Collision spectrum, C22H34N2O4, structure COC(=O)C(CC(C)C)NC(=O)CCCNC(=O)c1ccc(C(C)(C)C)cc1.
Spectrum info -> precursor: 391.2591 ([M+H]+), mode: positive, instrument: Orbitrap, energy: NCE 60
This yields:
large [> 30 %]: 161.096
medium [5–30 %]: 146.072,149.023
small [≤ 5 %]: 105.069,91.054,153.138
